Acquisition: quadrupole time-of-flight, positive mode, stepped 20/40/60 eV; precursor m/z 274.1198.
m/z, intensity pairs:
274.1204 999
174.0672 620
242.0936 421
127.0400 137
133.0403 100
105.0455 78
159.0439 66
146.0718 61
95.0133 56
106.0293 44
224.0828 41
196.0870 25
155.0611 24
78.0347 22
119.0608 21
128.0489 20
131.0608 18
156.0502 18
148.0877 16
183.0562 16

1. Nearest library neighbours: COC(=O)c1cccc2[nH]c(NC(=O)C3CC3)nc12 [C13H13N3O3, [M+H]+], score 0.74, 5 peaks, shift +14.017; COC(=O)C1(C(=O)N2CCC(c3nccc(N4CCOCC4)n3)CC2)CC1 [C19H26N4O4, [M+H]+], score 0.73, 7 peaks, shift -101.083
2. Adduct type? [M+H]+
3. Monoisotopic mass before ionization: 273.1113
4. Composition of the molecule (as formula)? C14H15N3O3
5. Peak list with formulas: 242.0936 C13H12N3O2+, 174.0672 C9H8N3O+, 146.0718 C8H8N3+, 127.0400 C6H7O3+, 95.0133 C5H3O2+
6. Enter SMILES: COC(=O)C1(C(=O)Nc2ccc3c(C)n[nH]c3c2)CC1
